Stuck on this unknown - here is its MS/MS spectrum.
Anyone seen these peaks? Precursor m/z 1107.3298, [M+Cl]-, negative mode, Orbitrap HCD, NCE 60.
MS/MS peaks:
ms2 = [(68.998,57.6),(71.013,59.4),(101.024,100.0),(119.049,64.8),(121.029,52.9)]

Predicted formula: C48H64O27. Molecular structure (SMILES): CC=C1C(OC2OC(CO)C(O)C(O)C2O)OC=C(C(=O)OC)C1CC(=O)OCC1OC(OCCc2ccc(OC(=O)CC3C(C(=O)OC)=COC(OC4OC(CO)C(O)C(O)C4O)C3=CC)cc2)C(O)C(O)C1O. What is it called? GI-3.
